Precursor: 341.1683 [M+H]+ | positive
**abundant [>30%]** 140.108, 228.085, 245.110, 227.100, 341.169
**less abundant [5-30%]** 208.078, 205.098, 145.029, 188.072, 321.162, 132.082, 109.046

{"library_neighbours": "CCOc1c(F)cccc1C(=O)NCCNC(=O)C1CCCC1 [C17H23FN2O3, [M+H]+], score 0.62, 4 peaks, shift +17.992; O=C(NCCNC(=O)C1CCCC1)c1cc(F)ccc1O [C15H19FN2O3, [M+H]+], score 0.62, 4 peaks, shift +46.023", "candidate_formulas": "C17H22F2N2O3 (+3.5 ppm), C14H29ClN2O3S (+6.7 ppm), C13H29N2O4PS (+7.2 ppm), C17H28N2OS2 (-9.6 ppm); 45 CHNOPSFCl formulas within 10 ppm", "formula": "C17H22F2N2O3", "fragments": "245.110 C11H15F2N2O2+, 228.085 C11H12F2NO2+, 227.100 C11H13F2N2O+, 145.029 C9H5O2+, 140.108 C8H14NO+", "rdbe": "7", "smiles": "O=C(Cc1ccccc1OC(F)F)NCCNC(=O)C1CCCC1", "instrument": "Bruker timsTOF Pro 2", "collision_energy": "20/40/60 eV combined"}
